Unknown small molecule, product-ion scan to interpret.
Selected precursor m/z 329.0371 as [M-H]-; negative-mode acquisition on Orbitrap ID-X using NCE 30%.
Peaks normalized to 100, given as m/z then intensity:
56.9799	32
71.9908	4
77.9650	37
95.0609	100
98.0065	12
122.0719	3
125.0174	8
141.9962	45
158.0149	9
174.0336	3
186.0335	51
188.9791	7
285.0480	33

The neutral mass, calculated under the [M-H]- assumption, is 329.0371 + 1.0073 = 330.0444 Da.
Candidate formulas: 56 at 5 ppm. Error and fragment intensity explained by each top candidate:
C8H12F2N4O6S -0.6 ppm, 88%
C9H13F3N4O2S2 +3.6 ppm, 90%
C11H14N4O4S2 -3.8 ppm, 100%
The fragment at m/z 285.0480 argues against C9H13F3N4O2S2, since only C11H14N4O4S2 gives a fit, namely C10H13N4O2S2-.
Taking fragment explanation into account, C11H14N4O4S2 ranks highest (-3.8 ppm; RDBE 7).
So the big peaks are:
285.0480 C10H13N4O2S2-, loss of carbon dioxide (CO2)
188.9791 C5H5N2O2S2-, loss of C6H8N2O2
186.0335 C6H8N3O2S-, loss of C5H5NO2S
158.0149 C5H6N2O2S-, loss of C6H7N2O2S
141.9962 C5H4NO2S-, loss of C6H9N3O2S
125.0174 C5H5N2S-, loss of C6H8N2O4S
98.0065 C4H4NS-, loss of C7H9N3O4S
95.0609 C5H7N2-, loss of C6H6N2O4S2
77.9650 NO2S-, loss of C11H13N3O2S
Substructures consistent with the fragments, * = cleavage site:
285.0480 *c1csc(CCNS(=O)(=O)c2c(C)n[nH]c2C)n1
188.9791 *c1csc(CCNS(*)(=O)=O)n1
186.0335 *CNS(=O)(=O)c1c(C)n[nH]c1C
158.0149 *S(=O)(=O)c1c(C)n[nH]c1C
Structure: c1(C)n[nH]c(C)c1S(=O)(=O)NCCc1nc(C(=O)O)cs1 (C11H14N4O4S2).
